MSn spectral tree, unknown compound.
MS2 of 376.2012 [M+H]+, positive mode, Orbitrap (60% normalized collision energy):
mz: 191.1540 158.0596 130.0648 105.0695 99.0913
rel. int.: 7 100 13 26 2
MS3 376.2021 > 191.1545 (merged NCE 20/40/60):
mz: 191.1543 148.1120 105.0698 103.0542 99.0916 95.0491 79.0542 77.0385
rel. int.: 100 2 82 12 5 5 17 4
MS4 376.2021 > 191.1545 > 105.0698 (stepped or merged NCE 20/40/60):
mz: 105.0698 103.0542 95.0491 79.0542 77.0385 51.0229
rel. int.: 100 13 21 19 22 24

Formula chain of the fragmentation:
C23H26N3O2+ -(C11H7NO2)-> C12H19N2+ -(C4H10N2)-> C8H9+
Provide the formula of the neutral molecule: C23H25N3O2
Connectivity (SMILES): O=C(Cc1cc2ccccc2[nH]c1=O)N1CCN(CCc2ccccc2)CC1
